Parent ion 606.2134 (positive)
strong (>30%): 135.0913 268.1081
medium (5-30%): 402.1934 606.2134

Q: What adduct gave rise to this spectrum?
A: [M+H]+
Q: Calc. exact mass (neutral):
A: 605.2050
Q: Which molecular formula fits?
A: C32H27F4N5O3
Q: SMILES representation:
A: c1ncccc1CN(C(=O)Cc1ccc(F)c(C(F)(F)F)c1)C(C)c1nc2ncccc2c(=O)n1-c1ccc(OCC)cc1
Q: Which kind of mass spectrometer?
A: Orbitrap ID-X
Q: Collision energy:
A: 20% (normalized)
